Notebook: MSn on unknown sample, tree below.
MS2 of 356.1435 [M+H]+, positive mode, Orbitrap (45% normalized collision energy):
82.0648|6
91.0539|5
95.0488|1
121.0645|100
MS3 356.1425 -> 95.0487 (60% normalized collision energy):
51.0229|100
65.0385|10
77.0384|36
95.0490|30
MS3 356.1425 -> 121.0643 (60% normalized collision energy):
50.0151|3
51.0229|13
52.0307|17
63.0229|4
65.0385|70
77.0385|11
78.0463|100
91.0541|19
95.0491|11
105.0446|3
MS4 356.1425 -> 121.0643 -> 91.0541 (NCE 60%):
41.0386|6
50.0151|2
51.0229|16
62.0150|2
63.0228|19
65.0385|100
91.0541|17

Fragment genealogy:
C19H22N3O2S+ -(C13H15N3OS)-> C6H7O+
C19H22N3O2S+ -(C11H13N3OS)-> C8H9O+ -(CH2O)-> C7H7+
FORMULA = C19H21N3O2S
SMILES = COc1cccc(CN2CCC(c3nnc(-c4ccsc4)o3)CC2)c1
